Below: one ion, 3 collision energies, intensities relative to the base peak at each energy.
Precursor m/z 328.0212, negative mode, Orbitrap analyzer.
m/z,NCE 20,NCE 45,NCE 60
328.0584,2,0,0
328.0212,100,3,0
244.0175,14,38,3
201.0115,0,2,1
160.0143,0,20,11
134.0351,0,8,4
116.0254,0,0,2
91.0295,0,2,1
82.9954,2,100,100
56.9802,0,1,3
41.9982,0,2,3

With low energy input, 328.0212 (C15H10N3O2S2-) is the prominent product ion; with high energy input, 82.9954 (C4H3S-) is.
1. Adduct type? [M-H]-
2. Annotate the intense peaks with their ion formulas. 244.0175 C11H6N3O2S-; 82.9954 C4H3S-
3. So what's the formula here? C15H11N3O2S2
4. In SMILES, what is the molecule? O=C(Nc1cccc(NC(=O)c2cccs2)n1)c1cccs1
